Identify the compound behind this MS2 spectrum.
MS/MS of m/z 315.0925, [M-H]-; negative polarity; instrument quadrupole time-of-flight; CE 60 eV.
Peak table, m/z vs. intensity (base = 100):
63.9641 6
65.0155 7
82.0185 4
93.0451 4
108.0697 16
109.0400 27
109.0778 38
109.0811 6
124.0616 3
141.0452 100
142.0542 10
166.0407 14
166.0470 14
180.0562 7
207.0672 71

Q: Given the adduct [M-H]-, what is the neutral mass? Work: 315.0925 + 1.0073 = 316.0998 Da.
How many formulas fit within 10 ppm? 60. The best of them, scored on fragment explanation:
C13H10F2N8 +0.4 ppm, 94%
C15H16N4O2S +1.2 ppm, 99%
C9H18F2N4O4S -6.0 ppm, 100%
Candidate C15H16N4O2S preferred (+1.2 ppm, RDBE 10); candidates such as C9H18F2N4O4S achieve the same coverage only with more heteroatom kinds.
Fragment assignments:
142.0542 C9H6N2-, loss of C6H9N2O2S
109.0778 C6H9N2-, loss of C9H6N2O2S
108.0697 C6H8N2-, loss of C9H7N2O2S
93.0451 C5H5N2-, loss of C10H10N2O2S
65.0155 C3HN2-, loss of C12H14N2O2S
63.9641 O2S-, loss of C15H15N4
Our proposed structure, c12cccnc1ccc(NS(=O)(=O)c1cn(C(C)C)cn1)c2, matches the formula C15H16N4O2S.
